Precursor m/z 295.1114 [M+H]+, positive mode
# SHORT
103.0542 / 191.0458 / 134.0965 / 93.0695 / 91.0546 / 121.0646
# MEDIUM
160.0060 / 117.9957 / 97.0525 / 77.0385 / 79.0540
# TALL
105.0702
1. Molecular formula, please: C14H18N2O3S
2. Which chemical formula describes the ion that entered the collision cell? C14H19N2O3S+
3. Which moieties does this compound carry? sulfonamide; benzene ring
4. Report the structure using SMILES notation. Cc1ccccc1CN(C)S(=O)(=O)c1c(C)noc1C
5. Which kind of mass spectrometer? Bruker timsTOF Pro 2
6. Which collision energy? 40 eV
7. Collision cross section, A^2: 159.1
